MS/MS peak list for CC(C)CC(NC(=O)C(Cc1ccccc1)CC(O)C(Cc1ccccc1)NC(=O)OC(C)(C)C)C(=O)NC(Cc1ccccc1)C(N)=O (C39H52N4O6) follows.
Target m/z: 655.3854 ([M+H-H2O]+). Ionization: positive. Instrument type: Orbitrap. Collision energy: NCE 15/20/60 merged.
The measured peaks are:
435.2280;48%, 407.2346;44%, 146.0965;51%, 145.0649;42%, 129.0697;64%, 120.0806;61%, 117.0700;47%, 91.0541;41%, 86.0962;100%
